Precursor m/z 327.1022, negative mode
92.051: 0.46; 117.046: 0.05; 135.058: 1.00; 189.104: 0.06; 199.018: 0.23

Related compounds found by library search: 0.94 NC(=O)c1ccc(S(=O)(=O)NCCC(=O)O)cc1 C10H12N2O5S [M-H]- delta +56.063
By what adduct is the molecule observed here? [M-H]-
Which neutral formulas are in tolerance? C14H20N2O5S (+0.6 ppm), C13H22ClFO6 (+1.8 ppm), C16H22Cl2N2O (-4.4 ppm), C18H12N6O (+6.8 ppm), C10H11F3N10 (-7.8 ppm); 70 CHNOPSFCl formulas within 10 ppm
MolecularFormula: C14H20N2O5S
Which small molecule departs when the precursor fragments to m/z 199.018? C7H12O2
Putative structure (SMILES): CCC(C)(CC(=O)OC)NC(=O)c1ccc(S(N)(=O)=O)cc1
Compound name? methyl 3-methyl-3-[(4-sulfamoylphenyl)formamido]pentanoate
Which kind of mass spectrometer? Bruker timsTOF Pro 2
Collision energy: 40 eV
CCS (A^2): 181.0
